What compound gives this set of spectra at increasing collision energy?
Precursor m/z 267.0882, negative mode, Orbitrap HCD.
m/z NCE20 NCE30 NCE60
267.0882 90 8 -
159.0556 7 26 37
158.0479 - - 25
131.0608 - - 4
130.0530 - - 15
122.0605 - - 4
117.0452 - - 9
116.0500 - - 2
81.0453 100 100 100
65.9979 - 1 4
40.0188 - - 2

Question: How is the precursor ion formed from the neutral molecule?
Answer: [M-H]-
Question: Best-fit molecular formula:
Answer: C14H12N4O2
Question: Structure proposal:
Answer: Cc1[nH]ncc1C(=O)Nc1cccc(-c2cnco2)c1
